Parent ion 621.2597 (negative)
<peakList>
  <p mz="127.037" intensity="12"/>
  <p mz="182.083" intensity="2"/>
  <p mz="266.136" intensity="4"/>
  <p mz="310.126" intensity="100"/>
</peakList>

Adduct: [2M-H]-
Formula: C16H19F2NO3
Fragments: 310.126 C16H18F2NO3-, 266.136 C15H18F2NO-, 127.037 C7H5F2-
Smiles: Cc1cc(F)c(C(=O)N2CCCCC2CCC(=O)O)cc1F
Instrument: Bruker timsTOF Pro 2
Collision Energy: 40 eV
Ccs: 233.9
